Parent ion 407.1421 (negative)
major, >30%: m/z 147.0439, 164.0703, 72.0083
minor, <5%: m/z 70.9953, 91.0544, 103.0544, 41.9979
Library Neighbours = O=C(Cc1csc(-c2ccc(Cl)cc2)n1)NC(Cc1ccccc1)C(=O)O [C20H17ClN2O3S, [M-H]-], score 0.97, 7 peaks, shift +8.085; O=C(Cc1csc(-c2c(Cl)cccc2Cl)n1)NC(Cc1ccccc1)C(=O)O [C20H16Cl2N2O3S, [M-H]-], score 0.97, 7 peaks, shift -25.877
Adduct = [M-H]-
Neutral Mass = 408.1508
Formula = C23H24N2O3S
Precursor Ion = C23H23N2O3S-
Rdbe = 13
Smiles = CC(C)c1ccc(-c2nc(CC(=O)NC(Cc3ccccc3)C(=O)O)cs2)cc1
Instrument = Orbitrap ID-X
Collision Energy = 60% (normalized)
